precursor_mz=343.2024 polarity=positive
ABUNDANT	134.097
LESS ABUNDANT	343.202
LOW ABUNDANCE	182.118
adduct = [M+H]+
formula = C20H26N2O3
smiles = CCOc1ccc(NC(=O)CNc2cc(C)ccc2C)cc1OCC
instrument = Bruker timsTOF Pro 2
collision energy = 20 eV
ccs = 192.0
